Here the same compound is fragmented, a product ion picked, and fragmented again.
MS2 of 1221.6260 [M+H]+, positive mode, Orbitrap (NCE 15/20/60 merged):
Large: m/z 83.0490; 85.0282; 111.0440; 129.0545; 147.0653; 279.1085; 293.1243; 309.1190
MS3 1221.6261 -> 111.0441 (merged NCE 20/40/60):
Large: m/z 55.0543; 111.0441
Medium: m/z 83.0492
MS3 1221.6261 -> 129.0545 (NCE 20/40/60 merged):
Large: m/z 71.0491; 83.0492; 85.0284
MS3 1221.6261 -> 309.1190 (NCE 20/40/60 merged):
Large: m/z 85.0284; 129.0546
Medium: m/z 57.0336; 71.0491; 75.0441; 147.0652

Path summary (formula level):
C59H97O26+ -(C53H90O24)-> C6H7O2+
C59H97O26+ -(C53H88O23)-> C6H9O3+
C59H97O26+ -(C47H76O17)-> C12H21O9+
- Which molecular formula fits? C59H96O26
- What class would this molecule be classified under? Terpene glycosides
- NPClassifier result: Terpenoids > Triterpenoids
- Which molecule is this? Anemoside B4
- What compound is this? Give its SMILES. C=C(C)C1CCC2(C(=O)OC3OC(COC4OC(CO)C(OC5OC(C)C(O)C(O)C5O)C(O)C4O)C(O)C(O)C3O)CCC3(C)C(CCC4C5(C)CCC(OC6OCC(O)C(O)C6OC6OC(C)C(O)C(O)C6O)C(C)(CO)C5CCC43C)C12
